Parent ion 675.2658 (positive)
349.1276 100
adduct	[2M+Na]+
formula	C17H18N4O3
instrument	Bruker timsTOF Pro 2
collision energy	20/40/60 eV combined
ccs	248.8
